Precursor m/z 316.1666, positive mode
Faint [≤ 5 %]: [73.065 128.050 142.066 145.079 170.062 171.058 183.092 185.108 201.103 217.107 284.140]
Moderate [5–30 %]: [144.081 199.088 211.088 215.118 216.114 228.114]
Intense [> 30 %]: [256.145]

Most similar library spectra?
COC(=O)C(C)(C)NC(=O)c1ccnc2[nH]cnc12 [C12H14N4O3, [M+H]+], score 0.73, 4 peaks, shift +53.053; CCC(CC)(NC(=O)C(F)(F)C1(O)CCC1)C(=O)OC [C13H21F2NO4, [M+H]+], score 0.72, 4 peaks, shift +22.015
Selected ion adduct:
[M+H]+
Possible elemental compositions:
C17H21N3O3 (+3.3 ppm), C8H26N7O2PS (-4.1 ppm), C17H24ClF2N (+8.9 ppm), C10H26FN5OS2 (+9.7 ppm); 33 CHNOPSFCl formulas within 10 ppm
Which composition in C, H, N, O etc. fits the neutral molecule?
C17H21N3O3
Identify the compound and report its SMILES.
CCNC(=O)c1cc(NC(=O)C(C)(C)OC)nc2ccccc12
Instrument:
Bruker timsTOF Pro 2
Collision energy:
40 eV
Collision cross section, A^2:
181.2
